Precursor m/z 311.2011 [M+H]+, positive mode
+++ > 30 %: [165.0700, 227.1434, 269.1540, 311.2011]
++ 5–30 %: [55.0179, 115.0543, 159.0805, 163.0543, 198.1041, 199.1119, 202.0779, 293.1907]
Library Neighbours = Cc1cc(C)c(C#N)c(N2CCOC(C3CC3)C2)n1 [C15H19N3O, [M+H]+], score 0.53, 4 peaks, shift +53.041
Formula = C21H26O2
Fragments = 269.1540 C18H21O2+, 227.1434 C16H19O+, 165.0700 C13H9+
Class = Estrane steroids
Smiles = O=C1C=C2CCC3C(=C2CC1)C=CC1(C)C3CCC1(O)CC=C
Name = Altrenogest
Instrument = Orbitrap ID-X, MSn scans merged into one pseudo-MS2
Collision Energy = NCE 20/30/40/45/60 merged
